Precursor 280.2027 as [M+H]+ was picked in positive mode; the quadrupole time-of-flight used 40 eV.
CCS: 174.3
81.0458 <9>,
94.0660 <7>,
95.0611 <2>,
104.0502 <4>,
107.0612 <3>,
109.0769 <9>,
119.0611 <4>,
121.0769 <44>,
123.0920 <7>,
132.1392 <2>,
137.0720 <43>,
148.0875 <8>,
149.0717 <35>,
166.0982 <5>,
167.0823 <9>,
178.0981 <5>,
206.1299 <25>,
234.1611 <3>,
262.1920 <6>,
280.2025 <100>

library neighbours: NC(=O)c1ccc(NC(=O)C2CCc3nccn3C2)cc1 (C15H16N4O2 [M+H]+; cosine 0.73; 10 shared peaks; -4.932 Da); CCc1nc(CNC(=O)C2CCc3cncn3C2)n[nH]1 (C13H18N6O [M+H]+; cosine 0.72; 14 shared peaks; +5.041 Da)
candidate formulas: C12H26FN3O3 (-1.4 ppm), C15H25N3O2 (+2.7 ppm), C13H30NO3P (-3.2 ppm), C10H26ClN7 (+5.7 ppm), C8H22FN9O (+8.2 ppm); 8 CHNOPSFCl formulas within 10 ppm
formula: C15H25N3O2
fragments: 206.1299 C11H16N3O+, 149.0717 C8H9N2O+, 137.0720 C7H9N2O+, 121.0769 C7H9N2+, 81.0458 C4H5N2+
groups: amide; alcohol; imidazole
smiles: C1(C(=O)NCC(CO)C(C)(C)C)CCc2cncn2C1
